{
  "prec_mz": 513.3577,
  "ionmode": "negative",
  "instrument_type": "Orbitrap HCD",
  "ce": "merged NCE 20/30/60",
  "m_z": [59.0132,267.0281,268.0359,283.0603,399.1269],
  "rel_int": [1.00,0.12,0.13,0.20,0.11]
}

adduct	[M-H]-
precursor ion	C32H49O5-
formula	C32H50O5
smiles	CC(=O)OC1CCC2(C)C(CCC3(C)C2C(O)C=C2C4C(C)C(C)CCC4(C)CCC23C)C1(C)C(=O)O
name	3-O-acetyl-11-hydroxy-beta-boswellic acid
